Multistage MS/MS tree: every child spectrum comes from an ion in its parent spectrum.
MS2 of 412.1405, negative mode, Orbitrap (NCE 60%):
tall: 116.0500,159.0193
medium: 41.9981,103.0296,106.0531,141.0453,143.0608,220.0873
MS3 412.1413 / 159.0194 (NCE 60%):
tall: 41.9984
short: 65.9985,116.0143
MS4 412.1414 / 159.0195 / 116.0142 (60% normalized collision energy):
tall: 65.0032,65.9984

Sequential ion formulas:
C23H18N5O3-, minus C15H15N3O gives C8H3N2O2-, minus CHNO gives C7H2NO-
adduct: [M-H]-
formula: C23H19N5O3
smiles: c1(-c2cccnc2)nn(-c2ccccc2)cc1C(=O)Nc1ccc(NC(=O)OC)cc1
